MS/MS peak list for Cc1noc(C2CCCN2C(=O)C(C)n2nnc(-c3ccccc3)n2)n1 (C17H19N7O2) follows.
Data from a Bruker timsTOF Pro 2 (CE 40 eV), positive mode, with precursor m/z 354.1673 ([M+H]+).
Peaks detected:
83.0240[100]
104.0498[17]
70.0654[15]
96.0811[12]
151.0870[8]
180.0774[7]
81.0337[7]
152.0835[6]
164.1186[6]
137.0713[5]
108.0811[4]
111.0918[4]
145.0768[4]
121.0766[3]
82.0288[3]
139.0870[3]
96.0447[3]
80.0497[3]
223.1203[3]
95.0603[3]
CCS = 183.5
